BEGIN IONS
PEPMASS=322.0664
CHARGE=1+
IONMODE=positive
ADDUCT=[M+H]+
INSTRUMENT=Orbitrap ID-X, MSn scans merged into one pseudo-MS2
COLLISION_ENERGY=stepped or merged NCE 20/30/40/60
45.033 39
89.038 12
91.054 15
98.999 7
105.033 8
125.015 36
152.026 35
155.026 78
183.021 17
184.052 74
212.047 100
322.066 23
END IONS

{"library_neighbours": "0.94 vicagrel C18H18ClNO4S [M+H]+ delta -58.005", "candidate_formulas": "C16H16ClNO2S (+0.3 ppm), C14H9F6NO (+0.9 ppm), C11H13F2N3O4S (-1.1 ppm), C11H16ClF4NOS (+4.4 ppm), C7H17Cl2N5O5 (-4.8 ppm); 36 CHNOPSFCl formulas within 5 ppm", "formula": "C16H16ClNO2S", "fragments": "212.047 C10H11ClNO2+, 184.052 C9H11ClNO+, 155.026 C8H8ClO+, 125.015 C7H6Cl+, 45.033 C2H5O+", "diagnostic_ions": "125.015 = chlorobenzyl; 91.054 = benzyl/tropylium", "class": "Organic acids and derivatives > Carboxylic acids and derivatives > Amino acids, peptides, and analogues", "groups": "ester, methoxy, tertiary amine, benzene ring, thiophene, aryl chloride", "smiles": "COC(=O)C(c1ccccc1Cl)N1CCc2ccsc2C1"}
